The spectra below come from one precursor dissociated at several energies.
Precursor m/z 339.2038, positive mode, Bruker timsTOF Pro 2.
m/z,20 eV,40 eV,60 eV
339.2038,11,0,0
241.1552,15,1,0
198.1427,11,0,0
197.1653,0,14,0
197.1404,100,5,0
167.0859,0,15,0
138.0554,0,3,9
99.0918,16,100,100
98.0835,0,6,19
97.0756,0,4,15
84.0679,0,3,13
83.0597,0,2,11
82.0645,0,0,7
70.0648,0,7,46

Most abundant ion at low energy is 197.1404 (C9H17N4O+); at high energy it is 99.0918 (C5H11N2+).
Adduct	[M+H]+
Fragments	241.1552 C12H21N2O3+; 197.1653 C11H21N2O+; 197.1404 C9H17N4O+; 99.0918 C5H11N2+; 98.0835 C5H10N2+; 97.0756 C5H9N2+; 84.0679 C4H8N2+; 83.0597 C4H7N2+
Formula	C16H26N4O4
Smiles	CCc1nc(CN2CCN(C(=O)C(C(=O)O)C(C)(C)C)CC2)no1
